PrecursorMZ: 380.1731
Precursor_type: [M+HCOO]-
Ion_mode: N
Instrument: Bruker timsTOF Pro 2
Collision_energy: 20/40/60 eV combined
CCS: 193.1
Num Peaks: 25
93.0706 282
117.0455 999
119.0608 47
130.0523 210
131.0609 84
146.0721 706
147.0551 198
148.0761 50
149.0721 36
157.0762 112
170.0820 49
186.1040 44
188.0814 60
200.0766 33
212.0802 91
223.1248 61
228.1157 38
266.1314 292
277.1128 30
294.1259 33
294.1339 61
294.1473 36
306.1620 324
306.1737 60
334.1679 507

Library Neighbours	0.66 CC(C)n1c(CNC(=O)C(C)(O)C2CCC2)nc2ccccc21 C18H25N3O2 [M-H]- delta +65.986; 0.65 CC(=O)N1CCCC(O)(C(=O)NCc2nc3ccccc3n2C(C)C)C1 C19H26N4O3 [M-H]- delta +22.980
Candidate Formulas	C11H23ClFN9 (0.0 ppm), C19H21N5O (+0.9 ppm), C18H25NO5 (+4.8 ppm), C10H24F3N5O4 (-9.4 ppm); 28 CHNOPSFCl formulas within 10 ppm
Formula	C19H21N5O
Fragments	334.1679 C19H20N5O-; 146.0721 C8H8N3-; 117.0455 C7H5N2-
Neutral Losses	CH2O2 (formic acid from the adduct) to 334.1679
Smiles	n1(C2CC2)c(CNC(=O)CCC2(CCC#C)N=N2)nc2ccccc21
